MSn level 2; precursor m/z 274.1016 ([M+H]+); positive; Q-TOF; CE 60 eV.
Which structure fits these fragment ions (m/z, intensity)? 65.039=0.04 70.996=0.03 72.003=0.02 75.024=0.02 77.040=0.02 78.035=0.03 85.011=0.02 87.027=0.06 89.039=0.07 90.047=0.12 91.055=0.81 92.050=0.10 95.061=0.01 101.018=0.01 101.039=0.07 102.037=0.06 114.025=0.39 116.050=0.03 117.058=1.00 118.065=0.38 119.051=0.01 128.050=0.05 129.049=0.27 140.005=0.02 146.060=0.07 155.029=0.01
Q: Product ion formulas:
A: 117.058 C8H7N+, 114.025 C4H6N2S+, 91.055 C7H7+
Q: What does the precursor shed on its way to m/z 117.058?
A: C6H9N2OS
Q: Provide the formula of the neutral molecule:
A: C14H15N3OS
Q: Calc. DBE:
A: 9
Q: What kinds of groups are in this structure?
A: amide; pyridine; thiazole
Q: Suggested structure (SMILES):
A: c1(CC)csc(NC(=O)C2CC2c2cccnc2)n1
